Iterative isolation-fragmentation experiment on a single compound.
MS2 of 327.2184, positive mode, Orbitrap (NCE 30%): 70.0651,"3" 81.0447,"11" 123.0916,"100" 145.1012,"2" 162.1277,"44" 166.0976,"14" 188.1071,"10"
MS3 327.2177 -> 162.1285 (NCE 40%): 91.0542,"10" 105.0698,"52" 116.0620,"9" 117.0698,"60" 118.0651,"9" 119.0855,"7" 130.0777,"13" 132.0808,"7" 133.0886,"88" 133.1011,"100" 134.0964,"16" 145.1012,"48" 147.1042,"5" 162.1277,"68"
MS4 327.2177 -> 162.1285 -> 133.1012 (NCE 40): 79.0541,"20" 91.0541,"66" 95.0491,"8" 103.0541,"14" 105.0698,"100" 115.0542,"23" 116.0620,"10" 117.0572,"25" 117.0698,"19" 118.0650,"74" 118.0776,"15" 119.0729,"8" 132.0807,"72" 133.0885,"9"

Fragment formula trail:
C19H27N4O+ -(C8H11N3O)-> C11H16N+ -(CH3N)-> C10H13+
adduct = [M+H]+
formula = C19H26N4O
smiles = C1c2ccc(CC)cc2CCN1C(=O)NCc1ccn(C(C)C)n1
